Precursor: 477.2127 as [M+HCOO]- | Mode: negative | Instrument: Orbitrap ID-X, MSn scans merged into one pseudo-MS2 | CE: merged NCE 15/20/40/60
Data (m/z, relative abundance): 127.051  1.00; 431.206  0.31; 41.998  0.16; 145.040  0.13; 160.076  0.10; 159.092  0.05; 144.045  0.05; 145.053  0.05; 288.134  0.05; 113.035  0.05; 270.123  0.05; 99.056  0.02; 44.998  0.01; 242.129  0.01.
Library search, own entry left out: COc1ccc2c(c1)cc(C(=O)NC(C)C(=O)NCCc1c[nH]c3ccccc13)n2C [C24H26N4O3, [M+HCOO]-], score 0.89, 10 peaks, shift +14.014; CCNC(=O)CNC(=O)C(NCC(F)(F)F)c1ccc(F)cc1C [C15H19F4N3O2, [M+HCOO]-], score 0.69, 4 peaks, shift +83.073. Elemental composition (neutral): C25H28N4O3. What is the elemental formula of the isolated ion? C26H29N4O5-. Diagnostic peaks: 41.998 = cyanate. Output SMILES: c1cccc2c(CCNC(=O)C(CC)NC(=O)c3cc4cc(OC)ccc4n3C)c[nH]c12.
